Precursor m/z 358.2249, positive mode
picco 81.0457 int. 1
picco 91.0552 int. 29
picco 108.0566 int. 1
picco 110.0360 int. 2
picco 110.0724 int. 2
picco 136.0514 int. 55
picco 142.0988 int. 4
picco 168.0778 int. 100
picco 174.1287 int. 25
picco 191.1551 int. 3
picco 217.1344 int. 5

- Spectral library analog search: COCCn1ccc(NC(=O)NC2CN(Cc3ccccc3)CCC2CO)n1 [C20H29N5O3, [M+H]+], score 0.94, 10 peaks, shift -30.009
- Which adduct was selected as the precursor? [M+H]+
- Which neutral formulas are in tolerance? C19H27N5O2 (+3.2 ppm), C18H31NO6 (+7.0 ppm), C16H33F2NO3S (+7.6 ppm); 28 CHNOPSFCl formulas within 10 ppm
- Give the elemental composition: C19H27N5O2
- Fragment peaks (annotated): 168.0778 C7H10N3O2+; 136.0514 C6H6N3O+; 91.0552 C7H7+
- Lost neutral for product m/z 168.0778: C12H18N2
- Proposed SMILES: COCCn1ccc(NC(=O)NC2CCN(Cc3ccccc3)CC2)n1
- Identity: 1-(1-benzylpiperidin-4-yl)-3-[1-(2-methoxyethyl)-1H-pyrazol-3-yl]urea
- Instrument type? Bruker timsTOF Pro 2
- Energy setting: 40 eV
- Collision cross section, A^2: 192.4
